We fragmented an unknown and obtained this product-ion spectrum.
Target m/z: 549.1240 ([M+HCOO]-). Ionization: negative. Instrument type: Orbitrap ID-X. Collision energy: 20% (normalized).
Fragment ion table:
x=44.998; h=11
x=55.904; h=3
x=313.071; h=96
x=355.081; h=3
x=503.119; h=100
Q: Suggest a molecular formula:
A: C24H24O12
Q: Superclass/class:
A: Phenylpropanoids and polyketides > Flavonoids
Q: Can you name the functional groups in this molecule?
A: ester; phenol; alcohol; methoxy; glycoside; benzene ring
Q: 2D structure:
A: COC(=O)C1OC(Oc2cc3oc(-c4ccc(OC)cc4)cc(=O)c3c(O)c2OC)C(O)C(O)C1O
Q: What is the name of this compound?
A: Comanthosid A
Q: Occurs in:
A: Comanthosphace japonica
